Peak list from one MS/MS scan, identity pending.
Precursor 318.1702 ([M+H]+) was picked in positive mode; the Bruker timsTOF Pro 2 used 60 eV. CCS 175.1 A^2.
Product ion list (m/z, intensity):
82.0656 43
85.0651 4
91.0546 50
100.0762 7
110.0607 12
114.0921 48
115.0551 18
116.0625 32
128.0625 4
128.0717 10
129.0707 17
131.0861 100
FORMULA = C18H23NO4
NAME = 1-[2-(2,3-dihydro-1H-inden-5-yl)acetyl]-2-(methoxymethyl)pyrrolidine-2-carboxylic acid
SMILES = COCC1(C(=O)O)CCCN1C(=O)Cc1ccc2c(c1)CCC2
